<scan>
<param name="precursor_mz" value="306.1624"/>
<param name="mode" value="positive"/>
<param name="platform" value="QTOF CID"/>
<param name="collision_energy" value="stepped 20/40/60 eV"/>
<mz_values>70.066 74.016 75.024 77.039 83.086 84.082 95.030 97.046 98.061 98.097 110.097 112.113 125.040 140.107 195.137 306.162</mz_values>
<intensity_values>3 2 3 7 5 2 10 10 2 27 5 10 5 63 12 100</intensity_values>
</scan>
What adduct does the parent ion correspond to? [M+H]+. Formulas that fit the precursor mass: C11H23F4N3S (+0.8 ppm), C16H20FN3O2 (+3.8 ppm), C11H20F5N3O (+8.1 ppm); 24 CHNOPSFCl formulas within 10 ppm. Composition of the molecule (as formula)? C16H20FN3O2. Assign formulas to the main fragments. 112.113 C7H14N+, 98.097 C6H12N+, 95.030 C6H4F+. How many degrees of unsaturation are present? 8. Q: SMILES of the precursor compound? C1CC(c2nc(COc3ccccc3F)no2)CC(C)N1C.
